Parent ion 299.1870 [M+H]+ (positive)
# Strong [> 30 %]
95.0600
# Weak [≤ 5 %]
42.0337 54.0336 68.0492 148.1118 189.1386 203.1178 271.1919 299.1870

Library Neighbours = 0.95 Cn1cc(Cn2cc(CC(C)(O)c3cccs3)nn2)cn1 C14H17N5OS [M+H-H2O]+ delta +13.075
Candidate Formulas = C17H22N4O (+1.2 ppm), C17H30S2 (+2.8 ppm), C15H27N2O2P (-4.3 ppm); 8 CHNOPSFCl formulas within 5 ppm
Formula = C17H22N4O
Fragments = 203.1178 C12H15N2O+; 95.0600 C5H7N2+; 54.0336 C3H4N+; 42.0337 C2H4N+
Smiles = Cn1cc(CN2CCCNC(=O)C2Cc2ccccc2)cn1
Instrument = Orbitrap ID-X
Collision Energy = stepped or merged NCE 15/20/60
